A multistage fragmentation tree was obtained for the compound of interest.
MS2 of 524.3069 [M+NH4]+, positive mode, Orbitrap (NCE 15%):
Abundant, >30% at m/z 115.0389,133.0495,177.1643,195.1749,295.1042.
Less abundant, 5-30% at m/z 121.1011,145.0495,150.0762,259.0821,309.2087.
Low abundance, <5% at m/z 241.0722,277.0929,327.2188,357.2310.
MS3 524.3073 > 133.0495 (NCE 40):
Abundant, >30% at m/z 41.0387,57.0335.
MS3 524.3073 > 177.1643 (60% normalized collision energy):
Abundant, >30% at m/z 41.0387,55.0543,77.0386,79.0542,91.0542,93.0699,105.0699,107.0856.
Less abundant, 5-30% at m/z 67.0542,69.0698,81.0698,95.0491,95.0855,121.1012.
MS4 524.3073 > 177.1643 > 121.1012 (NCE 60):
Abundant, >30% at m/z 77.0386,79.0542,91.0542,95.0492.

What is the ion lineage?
C24H46NO11+ -(C19H37NO7)-> C5H9O4+
C24H46NO11+ -(C11H25NO11)-> C13H21+ -(C4H8)-> C9H13+
FORMULA	C24H42O11
CLASS	Lipids and lipid-like molecules > Prenol lipids > Terpene glycosides
SMILES	C1(O)C(OCC2OC(OC3CC(C)C(C=CC(C)O)C(C)(C)C3)C(O)C(O)C2O)OCC1(O)CO
